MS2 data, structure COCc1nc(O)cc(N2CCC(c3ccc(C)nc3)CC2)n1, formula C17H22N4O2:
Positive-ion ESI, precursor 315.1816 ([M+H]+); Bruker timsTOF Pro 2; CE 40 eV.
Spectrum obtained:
Big peaks, over 30%	120.0818	132.0819	134.0973	146.0969	175.1238	194.0934	227.1193	315.1828
Mid-size peaks, 5 to 30%	123.0567	139.0511	158.0975	164.0831	177.1395	182.0932	201.1396	229.1348	242.1295	255.1613	256.1491	283.1563
CCS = 164.3
